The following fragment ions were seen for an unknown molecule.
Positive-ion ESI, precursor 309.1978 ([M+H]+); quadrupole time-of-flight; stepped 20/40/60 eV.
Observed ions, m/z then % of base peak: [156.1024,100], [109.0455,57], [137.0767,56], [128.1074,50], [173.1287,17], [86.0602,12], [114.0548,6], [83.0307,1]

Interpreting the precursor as [M+H]+ gives M = 309.1978 - 1.0073, i.e. 308.1905 Da.
Exam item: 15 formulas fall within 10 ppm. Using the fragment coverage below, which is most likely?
C17H25FN2O2 +1.7 ppm, 100%
C14H26F2N2O3 -2.0 ppm, 62%
C9H24N8O4 -5.0 ppm, 62%
C12H28N4O3S +7.5 ppm, 62%
Result: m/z 109.0455 explained (C7H6F+, C17H25FN2O2); not explained (C9H24N8O4).
The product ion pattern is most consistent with C17H25FN2O2 (mass error +1.7 ppm, RDBE 6).
Fragment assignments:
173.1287 C8H17N2O2+, loss of C9H9F
156.1024 C8H14NO2+, loss of C9H12FN
137.0767 C9H10F+, loss of C8H16N2O2
128.1074 C7H14NO+, loss of C10H12FNO
114.0548 C5H8NO2+, loss of C12H18FN
109.0455 C7H6F+, loss of C10H20N2O2; fluorobenzyl
86.0602 C4H8NO+, loss of C13H18FNO
Bond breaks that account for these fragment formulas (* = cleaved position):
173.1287 *NC(=O)CCCC(=O)NCCC
156.1024 *C(=O)CCCC(=O)NCCC
137.0767 *C(C)(C)c1ccc(F)cc1
128.1074 *CCCC(=O)NCCC
It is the C17H25FN2O2 compound drawn as CCCNC(=O)CCCC(=O)NC(C)(C)c1ccc(F)cc1.
